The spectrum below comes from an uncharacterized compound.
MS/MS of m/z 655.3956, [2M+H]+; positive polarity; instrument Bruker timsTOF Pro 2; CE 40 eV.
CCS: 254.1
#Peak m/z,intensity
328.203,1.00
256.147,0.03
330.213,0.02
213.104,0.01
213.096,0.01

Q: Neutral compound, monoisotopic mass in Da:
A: 327.1947
Q: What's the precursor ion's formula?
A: C38H51N6O4+
Q: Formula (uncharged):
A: C19H25N3O2
Q: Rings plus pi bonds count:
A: 9
Q: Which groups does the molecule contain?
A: amide, benzene ring, morpholine, pyrazole
Q: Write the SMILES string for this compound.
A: Cc1cc(C)n(Cc2cccc(C(=O)N3CCOCC3(C)C)c2)n1
